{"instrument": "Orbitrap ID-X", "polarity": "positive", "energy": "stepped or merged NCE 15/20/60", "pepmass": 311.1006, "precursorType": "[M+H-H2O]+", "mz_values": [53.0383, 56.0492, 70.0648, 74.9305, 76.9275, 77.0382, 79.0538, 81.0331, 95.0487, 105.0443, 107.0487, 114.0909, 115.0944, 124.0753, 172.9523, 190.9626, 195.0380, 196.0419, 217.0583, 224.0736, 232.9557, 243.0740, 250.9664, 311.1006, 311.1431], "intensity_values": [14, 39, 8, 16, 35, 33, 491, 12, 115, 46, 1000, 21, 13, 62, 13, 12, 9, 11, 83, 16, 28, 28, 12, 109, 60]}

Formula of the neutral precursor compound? C15H15F3N2O3. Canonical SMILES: C(F)(F)(F)c1ccc(NC(=O)NCCC(O)c2ccco2)cc1.
